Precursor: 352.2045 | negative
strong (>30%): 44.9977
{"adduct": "[M+HCOO]-", "formula": "C17H26FN3O", "smiles": "CC1(C)CC(NC(=O)NCc2cccc(F)c2)CC(C)(C)N1", "instrument": "Orbitrap ID-X", "collision_energy": "NCE 20%"}
